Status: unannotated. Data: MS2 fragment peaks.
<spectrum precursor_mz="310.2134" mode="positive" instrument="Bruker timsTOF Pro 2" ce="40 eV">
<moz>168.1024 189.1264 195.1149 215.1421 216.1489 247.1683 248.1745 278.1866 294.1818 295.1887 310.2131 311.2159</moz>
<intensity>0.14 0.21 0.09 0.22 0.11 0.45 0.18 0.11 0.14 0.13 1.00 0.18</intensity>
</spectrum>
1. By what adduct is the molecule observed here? [M+H]+
2. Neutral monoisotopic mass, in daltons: 309.2052
3. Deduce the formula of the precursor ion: C16H28N3O3+
4. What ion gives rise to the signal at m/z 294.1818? C15H24N3O3+
5. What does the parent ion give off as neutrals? CH3 (a methyl radical) to 295.1887, CH4O (methanol) to 278.1866
6. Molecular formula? C16H27N3O3
7. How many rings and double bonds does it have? 5
8. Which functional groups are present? alcohol, methoxy, aniline nitrogen, pyrrolidine, pyrimidine
9. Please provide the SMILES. COCc1cc(N2CC(OC)CC2CO)nc(C(C)(C)C)n1
